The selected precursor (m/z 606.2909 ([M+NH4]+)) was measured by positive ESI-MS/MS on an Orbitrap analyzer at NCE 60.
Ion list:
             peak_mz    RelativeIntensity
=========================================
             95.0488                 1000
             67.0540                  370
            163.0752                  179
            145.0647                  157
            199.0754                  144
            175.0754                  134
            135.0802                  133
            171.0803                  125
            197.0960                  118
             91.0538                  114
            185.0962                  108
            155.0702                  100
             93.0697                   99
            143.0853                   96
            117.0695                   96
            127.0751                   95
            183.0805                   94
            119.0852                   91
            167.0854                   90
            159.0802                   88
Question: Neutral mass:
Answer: 588.2571
Question: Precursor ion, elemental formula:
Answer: C31H44NO11+
Question: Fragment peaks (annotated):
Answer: 163.0752 C10H11O2+; 95.0488 C6H7O+; 67.0540 C5H7+
Question: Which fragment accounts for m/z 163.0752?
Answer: C10H11O2+
Question: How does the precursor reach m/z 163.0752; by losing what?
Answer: C21H33NO9
Question: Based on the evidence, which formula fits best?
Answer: C31H40O11
Question: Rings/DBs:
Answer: 12
Question: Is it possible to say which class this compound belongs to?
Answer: Lipids and lipid-like molecules > Prenol lipids > Triterpenoids
Question: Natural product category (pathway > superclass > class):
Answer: Terpenoids; Triterpenoids; Limonoids
Question: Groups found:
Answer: ester; lactone; ketone; alcohol; methoxy; furan; epoxide
Question: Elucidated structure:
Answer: COC(=O)C(O)C1C(C)(C)C(OC(=O)C(C)C)C2(O)C(=O)C1(C)C1CCC3(C)C(c4ccoc4)OC(=O)CC3C13OC23
Question: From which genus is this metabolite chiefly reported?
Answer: Swietenia
